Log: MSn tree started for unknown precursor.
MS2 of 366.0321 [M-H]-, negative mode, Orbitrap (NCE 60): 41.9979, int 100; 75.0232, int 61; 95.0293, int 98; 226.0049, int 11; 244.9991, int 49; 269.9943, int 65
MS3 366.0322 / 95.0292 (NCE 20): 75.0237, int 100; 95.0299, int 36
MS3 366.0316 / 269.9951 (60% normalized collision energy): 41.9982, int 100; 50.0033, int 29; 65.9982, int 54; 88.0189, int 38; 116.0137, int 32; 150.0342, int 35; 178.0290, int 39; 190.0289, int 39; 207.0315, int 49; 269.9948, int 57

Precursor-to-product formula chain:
C20H10ClFNO3-, minus C6H5F gives C14H5ClNO3-
formula: C20H11ClFNO3
smiles: O=C(Nc1ccc2c(=O)c3cccc(Cl)c3oc2c1)c1cccc(F)c1
